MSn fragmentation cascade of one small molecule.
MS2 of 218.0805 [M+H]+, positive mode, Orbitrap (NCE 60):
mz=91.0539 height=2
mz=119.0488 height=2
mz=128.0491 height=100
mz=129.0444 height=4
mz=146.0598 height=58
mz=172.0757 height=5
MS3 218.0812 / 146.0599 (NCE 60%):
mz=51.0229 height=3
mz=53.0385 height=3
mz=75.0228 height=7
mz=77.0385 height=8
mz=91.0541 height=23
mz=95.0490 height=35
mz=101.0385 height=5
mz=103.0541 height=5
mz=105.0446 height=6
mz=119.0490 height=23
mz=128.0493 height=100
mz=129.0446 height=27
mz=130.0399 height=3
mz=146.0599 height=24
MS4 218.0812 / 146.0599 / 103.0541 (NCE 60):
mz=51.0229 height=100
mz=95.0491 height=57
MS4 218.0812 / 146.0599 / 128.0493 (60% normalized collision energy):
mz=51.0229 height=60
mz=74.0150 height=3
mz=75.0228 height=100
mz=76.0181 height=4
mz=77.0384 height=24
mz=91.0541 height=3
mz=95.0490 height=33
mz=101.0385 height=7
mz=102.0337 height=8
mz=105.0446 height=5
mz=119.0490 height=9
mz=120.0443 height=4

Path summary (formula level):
C12H12NO3+, minus C3H4O2 gives C9H8NO+, minus CHNO gives C8H7+
C12H12NO3+, minus C3H4O2 gives C9H8NO+, minus H2O gives C9H6N+
Formula	C12H11NO3
Smiles	CC(C(=O)O)n1ccc2ccccc2c1=O
